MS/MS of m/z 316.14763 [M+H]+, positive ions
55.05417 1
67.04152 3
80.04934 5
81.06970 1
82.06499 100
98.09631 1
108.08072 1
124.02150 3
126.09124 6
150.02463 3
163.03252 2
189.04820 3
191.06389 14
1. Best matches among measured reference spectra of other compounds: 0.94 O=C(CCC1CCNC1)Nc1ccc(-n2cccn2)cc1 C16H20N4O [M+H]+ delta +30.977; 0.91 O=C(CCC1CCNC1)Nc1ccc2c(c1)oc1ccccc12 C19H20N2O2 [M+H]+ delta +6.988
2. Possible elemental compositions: C17H21N3OS (-0.6 ppm), C11H20F3N3O4 (-0.8 ppm), C15H23FNO3P (+1.3 ppm), C14H19F2N3O3 (+2.9 ppm), C12H21F4N3S (+3.6 ppm); 16 CHNOPSFCl formulas within 5 ppm
3. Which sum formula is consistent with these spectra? C17H21N3OS
4. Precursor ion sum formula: C17H22N3OS+
5. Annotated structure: O=C(CCC1CCNC1)Nc1ccc2nc(C3CC3)sc2c1
6. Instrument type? Orbitrap ID-X
7. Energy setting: NCE 60
